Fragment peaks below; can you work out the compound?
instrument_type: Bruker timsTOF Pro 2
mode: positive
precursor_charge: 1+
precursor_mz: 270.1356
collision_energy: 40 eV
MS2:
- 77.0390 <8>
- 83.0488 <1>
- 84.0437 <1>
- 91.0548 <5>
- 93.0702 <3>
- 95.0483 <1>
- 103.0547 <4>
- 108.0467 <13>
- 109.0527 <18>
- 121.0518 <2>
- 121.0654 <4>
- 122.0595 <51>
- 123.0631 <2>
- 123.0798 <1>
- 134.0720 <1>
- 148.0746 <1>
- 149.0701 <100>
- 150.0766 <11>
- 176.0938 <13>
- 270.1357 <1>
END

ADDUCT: [M+H]+
FORMULA: C14H15N5O
SMILES: Cc1cc(NCCOc2ccccc2)n2ncnc2n1
